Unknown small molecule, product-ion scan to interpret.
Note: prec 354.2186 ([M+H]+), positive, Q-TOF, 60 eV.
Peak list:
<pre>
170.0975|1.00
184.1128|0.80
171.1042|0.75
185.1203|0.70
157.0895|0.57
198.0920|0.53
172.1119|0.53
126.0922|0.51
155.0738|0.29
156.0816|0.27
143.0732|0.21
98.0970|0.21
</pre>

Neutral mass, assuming [M+H]+: 354.2186 - 1.0073 = 353.2113 Da.
10 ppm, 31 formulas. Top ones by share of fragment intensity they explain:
C12H29FN7O2P +2.5 ppm, 92%
C21H27N3O2 +2.8 ppm, 100%
C14H24FN9O +7.2 ppm, 92%
C16H25F2N7 -7.4 ppm, 92%
Checked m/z 126.0922 again - fits C7H12NO+ under C21H27N3O2, nothing fits under C16H25F2N7.
C21H27N3O2 accounts for the largest share of fragment intensity and is selected (+2.8 ppm, RDBE 10).
Candidate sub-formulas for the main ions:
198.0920 C13H12NO+, loss of C8H16N2O
172.1119 C12H14N+, loss of C9H14N2O2
171.1042 C12H13N+, loss of C9H15N2O2
170.0975 C12H12N+, loss of C9H16N2O2
157.0895 C11H11N+, loss of C10H17N2O2
156.0816 C11H10N+, loss of C10H18N2O2
155.0738 C11H9N+, loss of C10H19N2O2
143.0732 C10H9N+, loss of C11H19N2O2
126.0922 C7H12NO+, loss of C14H16N2O
Pieces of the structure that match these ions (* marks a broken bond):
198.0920 *C(=O)c1c(C)c(CC)nc2ccccc12
172.1119 *c1c(C)c(CC)nc2ccccc12
171.1042 *c1c(C)c(CC)nc2ccccc12
170.0975 *c1c(C)c(CC)nc2ccccc12
Structure: CCc1nc2ccccc2c(C(=O)N2CCC(N3CCOCC3)C2)c1C (C21H27N3O2).
